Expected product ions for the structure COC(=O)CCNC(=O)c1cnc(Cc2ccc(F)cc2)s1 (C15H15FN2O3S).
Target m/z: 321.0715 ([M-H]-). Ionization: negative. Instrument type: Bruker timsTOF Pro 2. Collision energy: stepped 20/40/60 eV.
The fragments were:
121.029  3; 134.041  61; 192.029  100 (C10H7FNS-); 235.036  79 (C11H8FN2OS-); 321.071  11 (C15H14FN2O3S-)
CCS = 178.4
